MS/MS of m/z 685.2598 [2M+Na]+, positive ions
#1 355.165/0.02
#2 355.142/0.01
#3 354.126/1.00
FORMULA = C17H21N3O2S
INSTRUMENT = Bruker timsTOF Pro 2
COLLISION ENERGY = 40 eV
CCS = 264.4
